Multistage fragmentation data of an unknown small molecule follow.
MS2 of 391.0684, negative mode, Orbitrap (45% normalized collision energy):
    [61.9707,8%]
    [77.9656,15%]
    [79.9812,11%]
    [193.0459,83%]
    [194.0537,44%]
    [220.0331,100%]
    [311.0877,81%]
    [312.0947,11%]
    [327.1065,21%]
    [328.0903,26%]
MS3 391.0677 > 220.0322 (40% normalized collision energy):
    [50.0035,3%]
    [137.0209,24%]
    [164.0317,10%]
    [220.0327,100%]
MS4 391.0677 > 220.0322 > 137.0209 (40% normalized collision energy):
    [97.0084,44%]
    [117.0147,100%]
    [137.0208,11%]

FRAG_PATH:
C17H13F2N4O3S- -(C7H9NO2S)-> C10H4F2N3O-
1. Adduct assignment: [M-H]-
2. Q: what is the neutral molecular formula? C17H14F2N4O3S
3. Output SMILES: NS(=O)(=O)Cc1ccc(C(=O)Nc2cc(-c3cc(F)cc(F)c3)[nH]n2)cc1
